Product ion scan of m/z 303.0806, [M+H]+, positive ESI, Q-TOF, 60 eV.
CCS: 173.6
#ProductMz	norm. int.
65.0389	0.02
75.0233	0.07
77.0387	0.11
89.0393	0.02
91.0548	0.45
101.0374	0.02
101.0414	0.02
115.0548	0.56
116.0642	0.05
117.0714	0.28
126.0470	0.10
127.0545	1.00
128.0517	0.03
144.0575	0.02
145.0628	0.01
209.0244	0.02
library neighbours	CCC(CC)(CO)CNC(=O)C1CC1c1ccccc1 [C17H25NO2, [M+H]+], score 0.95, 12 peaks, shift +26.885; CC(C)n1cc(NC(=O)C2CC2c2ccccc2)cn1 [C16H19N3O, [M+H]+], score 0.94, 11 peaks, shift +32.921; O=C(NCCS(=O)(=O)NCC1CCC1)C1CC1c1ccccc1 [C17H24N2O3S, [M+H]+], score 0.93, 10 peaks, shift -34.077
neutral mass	302.0725
formula	C15H14N2O3S
fragments	127.0545 C10H7+, 117.0714 C9H9+, 115.0548 C9H7+, 91.0548 C7H7+, 77.0387 C6H5+
diagnostic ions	91.0548 = benzyl/tropylium; 77.0387 = phenyl
smiles	O=C(O)c1csc(CNC(=O)C2CC2c2ccccc2)n1
